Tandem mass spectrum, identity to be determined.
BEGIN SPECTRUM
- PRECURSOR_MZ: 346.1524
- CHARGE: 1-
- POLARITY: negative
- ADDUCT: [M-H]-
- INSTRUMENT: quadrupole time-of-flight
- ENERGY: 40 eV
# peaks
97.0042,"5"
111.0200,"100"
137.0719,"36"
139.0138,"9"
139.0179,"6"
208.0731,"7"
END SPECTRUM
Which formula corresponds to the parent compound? C16H21N5O4. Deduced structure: CN(C)c1ncccc1OC1CCN(C(=O)CN2CC(=O)NC2=O)C1.
